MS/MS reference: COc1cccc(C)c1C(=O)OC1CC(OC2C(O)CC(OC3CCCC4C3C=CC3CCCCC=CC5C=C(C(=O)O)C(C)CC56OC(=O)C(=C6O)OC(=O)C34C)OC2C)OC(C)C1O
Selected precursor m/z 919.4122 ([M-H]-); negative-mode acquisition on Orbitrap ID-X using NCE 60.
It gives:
• 165.055/392
• 151.040/378
• 121.066/999
• 119.050/675
• 107.050/984
• 91.055/869
• 85.029/309
• 84.021/376
